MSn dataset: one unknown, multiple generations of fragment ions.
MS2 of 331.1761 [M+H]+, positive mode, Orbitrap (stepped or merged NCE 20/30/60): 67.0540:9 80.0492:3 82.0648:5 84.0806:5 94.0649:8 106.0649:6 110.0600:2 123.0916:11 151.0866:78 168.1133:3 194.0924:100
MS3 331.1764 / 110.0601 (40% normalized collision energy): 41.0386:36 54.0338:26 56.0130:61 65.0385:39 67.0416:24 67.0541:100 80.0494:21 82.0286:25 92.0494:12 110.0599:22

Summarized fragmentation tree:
C17H23N4O3+, minus C11H15N3O2 gives C6H8NO+
Formula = C17H22N4O3
Smiles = COc1ccc(C)cc1NC(=O)N1CCC(c2cc(N)on2)CC1
Name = 4-(5-AMINO-1,2-OXAZOL-3-YL)-N-(2-METHOXY-5-METHYLPHENYL)PIPERIDINE-1-CARBOXAMIDE
